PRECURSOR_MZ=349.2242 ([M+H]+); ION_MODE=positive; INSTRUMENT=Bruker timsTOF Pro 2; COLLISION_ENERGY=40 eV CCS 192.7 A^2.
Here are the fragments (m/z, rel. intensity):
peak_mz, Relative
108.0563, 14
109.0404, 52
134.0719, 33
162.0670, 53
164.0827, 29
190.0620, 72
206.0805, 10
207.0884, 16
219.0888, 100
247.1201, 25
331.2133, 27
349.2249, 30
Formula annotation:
C18H28N4O3
Main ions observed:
219.0888 C10H11N4O2+; 190.0620 C9H8N3O2+; 162.0670 C8H8N3O+
The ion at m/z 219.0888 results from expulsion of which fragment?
C8H18O
Structure, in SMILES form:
CCC(O)(CC)C(C)(C)CNC(=O)c1oc(-c2cnn(C)c2)nc1C
